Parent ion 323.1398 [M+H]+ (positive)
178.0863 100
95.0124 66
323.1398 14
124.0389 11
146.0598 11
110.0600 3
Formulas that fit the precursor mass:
C14H21F3N2OS (-0.5 ppm), C19H18N2O3 (+2.4 ppm), C16H25ClF2S (-2.6 ppm), C16H22ClF3O (+4.3 ppm), C15H22F3O2P (+4.9 ppm); 26 CHNOPSFCl formulas within 5 ppm
Give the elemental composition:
C19H18N2O3
Output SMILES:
O=C(c1ccoc1)N1CCC(Oc2cccc3cccnc23)CC1
Which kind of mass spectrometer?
Orbitrap ID-X
Collision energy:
30% (normalized)
